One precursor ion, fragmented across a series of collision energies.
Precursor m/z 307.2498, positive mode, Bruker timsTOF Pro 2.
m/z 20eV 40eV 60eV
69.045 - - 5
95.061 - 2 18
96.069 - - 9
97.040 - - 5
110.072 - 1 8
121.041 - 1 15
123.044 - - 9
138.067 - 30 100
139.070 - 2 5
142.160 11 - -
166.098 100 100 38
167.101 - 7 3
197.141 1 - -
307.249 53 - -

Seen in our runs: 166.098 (C8H12N3O+) tops the low-energy scan, 138.067 (C6H8N3O+) tops the high-energy scan.
ADDUCT	[M+H]+
FRAGMENTS	166.098 C8H12N3O+, 142.160 C9H20N+, 138.067 C6H8N3O+, 121.041 C6H5N2O+, 95.061 C5H7N2+
FORMULA	C17H30N4O
SMILES	CCC1CCC(N(C)C(=O)Nc2c(C)nn(CC)c2C)CC1
NAME	3-(1-ethyl-3,5-dimethyl-1H-pyrazol-4-yl)-1-(4-ethylcyclohexyl)-1-methylurea
